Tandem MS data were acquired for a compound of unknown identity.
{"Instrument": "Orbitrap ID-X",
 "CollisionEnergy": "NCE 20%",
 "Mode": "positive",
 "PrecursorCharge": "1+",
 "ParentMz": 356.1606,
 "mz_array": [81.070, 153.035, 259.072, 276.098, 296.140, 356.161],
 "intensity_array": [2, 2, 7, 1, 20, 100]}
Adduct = [M+H]+
Fragments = 296.140 C17H18N3O2+; 259.072 C13H11N2O4+
Formula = C19H21N3O4
Rdbe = 11
Smiles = COC(=O)Cc1cc(=O)n(-c2ccc(C(=O)N3C4CCC3CC4)cc2)[nH]1
